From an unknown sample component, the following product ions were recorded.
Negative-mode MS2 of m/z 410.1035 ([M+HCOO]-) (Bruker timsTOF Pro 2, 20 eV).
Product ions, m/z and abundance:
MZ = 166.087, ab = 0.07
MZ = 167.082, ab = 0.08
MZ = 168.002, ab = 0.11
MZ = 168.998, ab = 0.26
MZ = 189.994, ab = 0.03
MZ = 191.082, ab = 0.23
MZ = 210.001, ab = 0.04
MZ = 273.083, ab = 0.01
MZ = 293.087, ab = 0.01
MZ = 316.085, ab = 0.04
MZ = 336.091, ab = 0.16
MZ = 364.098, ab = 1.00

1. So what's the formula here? C16H17ClFN5O2
2. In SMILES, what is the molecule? NC(=O)C1(NC(=O)c2cn(-c3cccc(Cl)c3F)nn2)CCCCC1
